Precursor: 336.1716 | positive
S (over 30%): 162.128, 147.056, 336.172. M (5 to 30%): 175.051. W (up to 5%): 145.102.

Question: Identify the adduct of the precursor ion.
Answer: [M+H]+
Question: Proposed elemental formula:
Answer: C20H21N3O2
Question: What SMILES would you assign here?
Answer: C1c2ccccc2CC(CC)N1C(=O)Cn1c(=O)[nH]c2ccccc21
Question: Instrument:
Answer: Bruker timsTOF Pro 2
Question: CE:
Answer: 20 eV
Question: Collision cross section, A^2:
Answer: 179.3
